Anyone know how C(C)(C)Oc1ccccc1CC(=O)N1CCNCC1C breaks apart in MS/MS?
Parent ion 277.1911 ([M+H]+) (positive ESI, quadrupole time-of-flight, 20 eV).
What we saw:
[101.1083,56][C5H13N2+]  [107.0499,4][C7H7O+]  [135.0446,24][C8H7O2+]  [217.1339,100][C13H17N2O+]  [235.1435,3][C13H19N2O2+]  [277.1918,37][C16H25N2O2+]
CCS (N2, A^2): 166.3
